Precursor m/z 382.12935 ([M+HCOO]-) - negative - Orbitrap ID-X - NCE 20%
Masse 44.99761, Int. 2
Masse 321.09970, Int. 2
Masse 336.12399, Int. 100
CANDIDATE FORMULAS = C18H21F2NOS (-0.1 ppm), C20H19NO4 (-0.8 ppm), C15H19F4NO3 (+3.1 ppm), C14H28NO2PS2 (+3.7 ppm), C13H16F5N5 (-4.3 ppm); 30 CHNOPSFCl formulas within 5 ppm
FORMULA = C20H19NO4
RDBE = 12
SMILES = c1cccc2ccc(NC(=O)c3cc(OC)c(OC)c(OC)c3)cc12
